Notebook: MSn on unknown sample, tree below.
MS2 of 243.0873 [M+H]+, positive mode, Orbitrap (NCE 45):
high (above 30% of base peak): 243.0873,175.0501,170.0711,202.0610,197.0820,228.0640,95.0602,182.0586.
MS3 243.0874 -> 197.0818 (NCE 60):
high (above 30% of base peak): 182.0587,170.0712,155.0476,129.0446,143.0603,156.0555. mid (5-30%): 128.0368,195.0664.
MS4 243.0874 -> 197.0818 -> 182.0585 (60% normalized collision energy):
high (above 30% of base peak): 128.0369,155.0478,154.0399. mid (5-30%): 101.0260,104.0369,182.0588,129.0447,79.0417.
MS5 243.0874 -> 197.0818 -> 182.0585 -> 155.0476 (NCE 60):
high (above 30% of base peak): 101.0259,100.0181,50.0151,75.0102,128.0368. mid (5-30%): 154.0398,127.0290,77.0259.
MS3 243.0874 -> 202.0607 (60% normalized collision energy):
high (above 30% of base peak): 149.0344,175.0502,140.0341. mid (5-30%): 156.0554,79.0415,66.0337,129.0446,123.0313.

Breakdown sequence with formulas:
C12H11N4O2+ -(CH2O2)-> C11H9N4+ -(CH3)-> C10H6N4+ -(CHN)-> C9H5N3+
C12H11N4O2+ -(C2H3N)-> C10H8N3O2+
formula	C12H10N4O2
smiles	Cn1cc(-c2cn3ccc(C(=O)O)cc3n2)cn1
